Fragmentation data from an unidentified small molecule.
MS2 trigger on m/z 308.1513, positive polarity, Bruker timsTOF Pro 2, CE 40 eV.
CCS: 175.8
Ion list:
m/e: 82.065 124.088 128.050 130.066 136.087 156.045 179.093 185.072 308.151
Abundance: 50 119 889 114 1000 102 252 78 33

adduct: [M+H]+
formula: C17H17N5O
smiles: O=C(NCc1nnc2n1CCCC2)c1nccc2ccccc12
